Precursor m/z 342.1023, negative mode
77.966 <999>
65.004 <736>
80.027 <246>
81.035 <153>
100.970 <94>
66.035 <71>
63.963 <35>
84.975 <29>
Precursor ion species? [M-H]-. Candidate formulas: C11H18ClN9S (+0.4 ppm), C15H21NO6S (+1.8 ppm), C23H18ClN (-9.3 ppm); 68 CHNOPSFCl formulas within 10 ppm. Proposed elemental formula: C15H21NO6S. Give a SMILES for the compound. COCC1(C2CCC2)CN(S(=O)(=O)c2cc(C(=O)O)oc2C)C1. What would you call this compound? 4-{[3-cyclobutyl-3-(methoxymethyl)azetidin-1-yl]sulfonyl}-5-methylfuran-2-carboxylic acid. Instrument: Bruker timsTOF Pro 2. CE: 60 eV. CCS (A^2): 181.5.
